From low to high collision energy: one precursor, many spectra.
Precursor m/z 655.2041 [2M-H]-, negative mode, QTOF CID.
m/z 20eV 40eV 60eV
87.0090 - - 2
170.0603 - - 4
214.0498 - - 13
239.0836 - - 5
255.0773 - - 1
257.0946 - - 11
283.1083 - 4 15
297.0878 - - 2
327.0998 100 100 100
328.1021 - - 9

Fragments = 327.0998 C17H15N2O5-, 283.1083 C16H15N2O3-, 257.0946 C14H13N2O3-, 214.0498 C12H8NO3-
Formula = C17H16N2O5
Smiles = O=C(O)C1CN(C(=O)c2ccc(Oc3cccnc3)cc2)CCO1
Name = 4-[4-(pyridin-3-yloxy)benzoyl]morpholine-2-carboxylic acid
